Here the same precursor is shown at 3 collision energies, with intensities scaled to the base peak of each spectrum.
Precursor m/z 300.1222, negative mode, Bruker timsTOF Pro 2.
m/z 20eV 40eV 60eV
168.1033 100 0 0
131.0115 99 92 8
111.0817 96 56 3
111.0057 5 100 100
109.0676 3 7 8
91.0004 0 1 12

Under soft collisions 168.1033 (C9H14NO2-) leads; under hard collisions 111.0057 (C6HF2-) leads.
ADDUCT: [M-H]-
FRAGMENTS: 168.1033 C9H14NO2-; 131.0115 C6H2F3-; 111.0817 C7H11O-; 111.0057 C6HF2-
FORMULA: C15H18F3NO2
SMILES: CC1(CNC(=O)c2c(F)cc(F)cc2F)CCCCC1O
NAME: 2,4,6-trifluoro-N-[(2-hydroxy-1-methylcyclohexyl)methyl]benzamide
